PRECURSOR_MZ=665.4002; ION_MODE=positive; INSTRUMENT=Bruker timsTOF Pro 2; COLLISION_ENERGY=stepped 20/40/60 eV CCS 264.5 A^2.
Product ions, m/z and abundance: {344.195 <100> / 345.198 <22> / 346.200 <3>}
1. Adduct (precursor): [2M+Na]+
2. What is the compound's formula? C17H27N3O3
3. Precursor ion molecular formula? C34H54N6NaO6+
4. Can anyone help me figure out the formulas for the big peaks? 344.195 C17H27N3NaO3+
